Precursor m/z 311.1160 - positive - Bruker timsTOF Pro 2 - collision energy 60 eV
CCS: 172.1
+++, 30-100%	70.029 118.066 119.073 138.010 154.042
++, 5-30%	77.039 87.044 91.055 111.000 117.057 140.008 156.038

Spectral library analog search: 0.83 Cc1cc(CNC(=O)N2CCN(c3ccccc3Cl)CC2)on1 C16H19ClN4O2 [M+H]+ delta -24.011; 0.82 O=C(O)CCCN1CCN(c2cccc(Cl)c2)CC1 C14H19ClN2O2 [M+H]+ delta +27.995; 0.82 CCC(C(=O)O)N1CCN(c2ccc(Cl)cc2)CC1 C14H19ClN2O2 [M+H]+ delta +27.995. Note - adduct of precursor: [M+H]+. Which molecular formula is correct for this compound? C15H19ClN2O3. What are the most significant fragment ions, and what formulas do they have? 154.042 C8H9ClN+; 138.010 C7H5ClN+; 119.073 C8H9N+; 118.066 C8H8N+; 117.057 C8H7N+; 111.000 C6H4Cl+; 87.044 C4H7O2+; 70.029 C3H4NO+. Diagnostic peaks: 77.039 = phenyl. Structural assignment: O=C(O)CCCC(=O)N1CCN(c2ccccc2Cl)CC1.
